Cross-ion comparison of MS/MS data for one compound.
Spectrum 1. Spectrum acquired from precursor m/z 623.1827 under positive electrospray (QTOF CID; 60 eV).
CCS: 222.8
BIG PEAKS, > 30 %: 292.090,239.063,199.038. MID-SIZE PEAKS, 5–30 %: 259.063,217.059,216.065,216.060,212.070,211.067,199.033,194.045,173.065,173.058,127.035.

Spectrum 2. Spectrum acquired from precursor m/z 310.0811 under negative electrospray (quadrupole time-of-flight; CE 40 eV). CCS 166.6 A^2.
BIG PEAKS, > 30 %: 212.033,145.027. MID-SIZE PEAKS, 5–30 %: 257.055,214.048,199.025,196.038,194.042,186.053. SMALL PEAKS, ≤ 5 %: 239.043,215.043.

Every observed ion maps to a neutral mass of 311.0877 from 623.1827 as [2M+H]+; 311.0884 from 310.0811 as [M-H]-.
FORMULA: C14H12F3N3O2
FRAGMENTS: from the [M-H]- precursor, 257.055 C11H8F3N2O2-, 214.048 C10H7F3NO-, 212.033 C10H5F3NO-, 199.025 C9H4F3NO-, 145.027 C7H4F3-
SMILES: N#CCCN1C(=O)CC(c2ccc(C(F)(F)F)cc2)NC1=O
